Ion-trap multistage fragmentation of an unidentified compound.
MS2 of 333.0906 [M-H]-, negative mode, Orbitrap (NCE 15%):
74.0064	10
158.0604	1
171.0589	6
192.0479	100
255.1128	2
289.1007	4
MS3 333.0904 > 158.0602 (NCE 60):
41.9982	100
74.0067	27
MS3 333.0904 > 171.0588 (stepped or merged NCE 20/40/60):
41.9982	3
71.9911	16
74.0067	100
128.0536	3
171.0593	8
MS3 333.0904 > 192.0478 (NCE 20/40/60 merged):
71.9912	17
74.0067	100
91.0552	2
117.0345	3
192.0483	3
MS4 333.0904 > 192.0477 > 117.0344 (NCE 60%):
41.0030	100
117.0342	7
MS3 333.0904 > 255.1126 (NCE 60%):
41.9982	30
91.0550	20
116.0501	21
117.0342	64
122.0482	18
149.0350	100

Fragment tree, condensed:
C16H17N2O4S- -(C6H9NO3S)-> C10H8NO-
C16H17N2O4S- -(C9H6O3)-> C7H11N2OS-
C16H17N2O4S- -(C6H7NO3)-> C10H10NOS- -(C2H5NS)-> C8H5O-
C16H17N2O4S- -(CH2O2S)-> C15H15N2O2-
1. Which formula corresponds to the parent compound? C16H18N2O4S
2. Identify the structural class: Organic acids and derivatives > Carboxylic acids and derivatives > Amino acids, peptides, and analogues
3. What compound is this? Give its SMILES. CC1(C)SC2C(NC(=O)Cc3ccccc3)C(=O)N2C1C(=O)O
4. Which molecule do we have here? penicillin g
5. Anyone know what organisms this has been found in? Penicillium chrysogenum, Penicillium rubrum
